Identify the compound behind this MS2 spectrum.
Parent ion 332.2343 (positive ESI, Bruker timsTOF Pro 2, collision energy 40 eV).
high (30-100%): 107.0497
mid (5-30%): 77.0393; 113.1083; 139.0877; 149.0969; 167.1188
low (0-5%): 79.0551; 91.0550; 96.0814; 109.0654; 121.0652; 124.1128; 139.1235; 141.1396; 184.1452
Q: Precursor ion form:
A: [M+H]+
Q: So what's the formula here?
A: C19H29N3O2
Q: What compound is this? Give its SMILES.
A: CC(C)Oc1ccccc1CNC(=O)N1CCC(N2CCCC2)C1
